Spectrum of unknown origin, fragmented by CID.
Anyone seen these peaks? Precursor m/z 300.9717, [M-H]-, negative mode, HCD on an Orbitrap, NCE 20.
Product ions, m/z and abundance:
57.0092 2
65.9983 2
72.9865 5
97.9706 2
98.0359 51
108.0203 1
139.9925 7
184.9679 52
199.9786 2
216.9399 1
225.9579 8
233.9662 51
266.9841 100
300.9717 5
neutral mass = 301.9796
precursor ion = C10H7Cl2N4OS-
fragments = 233.9662 C7H6Cl2N3S-; 139.9925 C4H2N3OS-; 98.0359 C3H4N3O-
formula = C10H8Cl2N4OS
rdbe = 8
groups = amide; aniline nitrogen; nitrile; benzene ring; aryl chloride
name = iKIX1
smiles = N#CCC(=O)NNC(=S)Nc1ccc(Cl)c(Cl)c1
